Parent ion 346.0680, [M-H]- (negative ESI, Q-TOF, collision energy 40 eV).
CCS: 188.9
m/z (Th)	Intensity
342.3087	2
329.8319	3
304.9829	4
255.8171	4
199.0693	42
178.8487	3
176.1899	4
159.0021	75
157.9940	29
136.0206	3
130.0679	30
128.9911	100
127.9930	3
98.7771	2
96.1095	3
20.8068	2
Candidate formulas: C15H19ClFNO3S (-1.6 ppm), C24H13NS (-4.6 ppm), C17H7F2N7 (+6.3 ppm), C19H13N3O2S (+7.0 ppm), C16H17ClF3NS (+8.8 ppm); 99 CHNOPSFCl formulas within 10 ppm
What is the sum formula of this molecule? C15H19ClFNO3S
Main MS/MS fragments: 159.0021 C7H5ClFO-, 157.9940 C7H4ClFO-, 128.9911 C6H3ClF-
Seeing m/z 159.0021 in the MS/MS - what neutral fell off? C8H13NO2S
What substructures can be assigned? amide; alcohol; thioether; benzene ring; aryl fluoride; aryl chloride
2D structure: CSCCC(O)C(=O)NC1CCOC1c1ccc(Cl)c(F)c1
